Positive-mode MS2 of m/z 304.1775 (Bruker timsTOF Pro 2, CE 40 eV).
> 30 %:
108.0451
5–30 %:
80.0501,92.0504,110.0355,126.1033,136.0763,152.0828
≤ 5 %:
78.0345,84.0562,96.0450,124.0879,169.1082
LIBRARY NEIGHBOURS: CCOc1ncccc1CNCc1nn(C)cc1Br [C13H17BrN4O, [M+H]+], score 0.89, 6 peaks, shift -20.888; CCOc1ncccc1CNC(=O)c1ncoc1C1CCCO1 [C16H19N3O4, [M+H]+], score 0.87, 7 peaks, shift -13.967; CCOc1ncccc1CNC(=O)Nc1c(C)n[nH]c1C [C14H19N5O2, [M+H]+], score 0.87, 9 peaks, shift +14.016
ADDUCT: [M+H]+
NEUTRAL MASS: 303.1695
CANDIDATE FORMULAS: C15H21N5O2 (+2.3 ppm), C14H26ClN3O2 (-3.7 ppm), C15H29NOS2 (+3.8 ppm), C14H25NO6 (+6.7 ppm), C10H19F2N9 (-9.6 ppm); 14 CHNOPSFCl formulas within 10 ppm
FORMULA: C15H21N5O2
PRECURSOR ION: C15H22N5O2+
FRAGMENTS: 152.0828 C7H10N3O+, 136.0763 C8H10NO+, 126.1033 C6H12N3+, 110.0355 C4H4N3O+, 108.0451 C6H6NO+, 92.0504 C6H6N+, 80.0501 C5H6N+
NAME: 1-[(2-ethoxypyridin-3-yl)methyl]-3-(1-propyl-1H-pyrazol-4-yl)urea
SMILES: c1(OCC)ncccc1CNC(=O)Nc1cnn(CCC)c1
